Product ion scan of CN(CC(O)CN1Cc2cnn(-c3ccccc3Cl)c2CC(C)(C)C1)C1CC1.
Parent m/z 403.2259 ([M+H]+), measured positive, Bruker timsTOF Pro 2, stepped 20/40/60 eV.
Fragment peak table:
84.0809 643 C5H10N+
86.0966 179 C5H12N+
128.1074 270 C7H14NO+
130.1232 171 C7H16NO+
143.0737 105
170.0844 369 C11H10N2+
205.0534 175 C11H10ClN2+
245.0843 241 C14H14ClN2+
247.0862 112
288.1263 309 C16H19ClN3+
290.1294 165
332.1521 81 C18H23ClN3O+
403.2265 999 C22H32ClN4O+
